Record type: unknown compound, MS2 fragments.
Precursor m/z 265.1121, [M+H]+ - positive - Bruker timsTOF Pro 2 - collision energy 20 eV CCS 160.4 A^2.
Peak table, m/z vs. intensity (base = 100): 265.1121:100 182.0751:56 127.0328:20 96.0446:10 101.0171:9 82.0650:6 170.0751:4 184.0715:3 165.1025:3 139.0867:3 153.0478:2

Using [M+H]+, the arithmetic 265.1121 - 1.0073 gives 264.1048 Da for M.
How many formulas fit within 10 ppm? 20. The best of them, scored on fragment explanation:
C12H16N4OS +1.3 ppm, 97%
C9H17FN4O2S -3.0 ppm, 97%
C10H18FN2O3P +3.5 ppm, 97%
Coverage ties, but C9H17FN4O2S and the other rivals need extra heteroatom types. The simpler C12H16N4OS is right (+1.3 ppm; RDBE 7).
Fragment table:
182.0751 C8H12N3S+, loss of C4H5NO
170.0751 C7H12N3S+, loss of C5H5NO
165.1025 C9H13N2O+, loss of C3H4N2S
127.0328 C5H7N2S+, loss of C7H10N2O
101.0171 C3H5N2S+, loss of C9H12N2O
96.0446 C5H6NO+, loss of C7H11N3S
82.0650 C5H8N+, loss of C7H9N3OS
Identified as Cc1cc(CN2CCN(c3nccs3)CC2)on1 (molecular formula C12H16N4OS).
